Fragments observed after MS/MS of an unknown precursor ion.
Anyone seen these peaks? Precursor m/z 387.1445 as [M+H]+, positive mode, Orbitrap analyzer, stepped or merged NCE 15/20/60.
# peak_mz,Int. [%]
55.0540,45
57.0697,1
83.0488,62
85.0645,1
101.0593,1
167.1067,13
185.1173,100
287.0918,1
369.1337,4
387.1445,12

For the [M+H]+ case the neutral comes to 387.1445 - 1.0073 = 386.1372 Da.
Only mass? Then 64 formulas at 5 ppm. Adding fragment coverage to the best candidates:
C14H22N6O5S 0.0 ppm, 100%
C21H22O7 +1.7 ppm, 100%
C19H24F2O4S +2.3 ppm, 100%
Candidate C21H22O7 preferred (+1.7 ppm, RDBE 11); candidates such as C14H22N6O5S achieve the same coverage only with more heteroatom kinds.
Subformula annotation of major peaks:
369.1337 C21H21O6+, loss of water (H2O)
185.1173 C10H17O3+, loss of C11H6O4
167.1067 C10H15O2+, loss of C11H8O5
83.0488 C5H7O+, loss of C16H16O6
55.0540 C4H7+, loss of C17H16O7
Bond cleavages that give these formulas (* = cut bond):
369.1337 *C(C)(C)C(COc1c2ccoc2cc2oc(=O)ccc12)OC(=O)C(C)=CC
185.1173 *CC(OC(=O)C(C)=CC)C(C)(C)O
167.1067 *CC(OC(=O)C(C)=CC)C(*)(C)C
83.0488 *C(=O)C(C)=CC
The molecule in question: Ostruthol (C21H22O7), SMILES CC=C(C)C(=O)OC(COc1c2ccoc2cc2oc(=O)ccc12)C(C)(C)O.
Biosynthetic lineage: Shikimates and Phenylpropanoids > Coumarins > Furocoumarins
Genus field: Angelica
